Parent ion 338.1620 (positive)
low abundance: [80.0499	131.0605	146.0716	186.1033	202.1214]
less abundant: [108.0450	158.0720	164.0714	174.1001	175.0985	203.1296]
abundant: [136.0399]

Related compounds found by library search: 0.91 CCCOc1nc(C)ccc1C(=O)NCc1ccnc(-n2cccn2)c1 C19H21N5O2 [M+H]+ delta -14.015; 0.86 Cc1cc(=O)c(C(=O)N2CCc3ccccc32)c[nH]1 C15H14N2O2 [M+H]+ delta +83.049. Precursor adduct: [M+H]+. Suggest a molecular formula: C18H19N5O2. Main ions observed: 175.0985 C9H11N4+; 164.0714 C9H10NO2+; 158.0720 C9H8N3+; 136.0399 C7H6NO2+; 131.0605 C8H7N2+; 108.0450 C6H6NO+; 80.0499 C5H6N+. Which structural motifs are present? amide; pyridine; pyrazole. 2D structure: CCOc1nc(C)ccc1C(=O)NCc1ccnc(-n2cccn2)c1. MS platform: Bruker timsTOF Pro 2. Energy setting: 40 eV. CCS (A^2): 186.3.
